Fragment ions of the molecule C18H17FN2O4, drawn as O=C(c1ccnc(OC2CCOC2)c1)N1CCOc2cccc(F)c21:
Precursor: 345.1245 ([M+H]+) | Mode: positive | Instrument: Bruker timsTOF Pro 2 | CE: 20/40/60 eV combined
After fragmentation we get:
94.029:83 95.037:198[C5H5NO+] 122.024:168[C6H4NO2+] 138.036:27[C7H5FNO+] 152.051:28[C8H7FNO+] 153.059:58[C8H8FNO+] 275.083:999[C14H12FN2O3+] 345.125:213[C18H18FN2O4+]
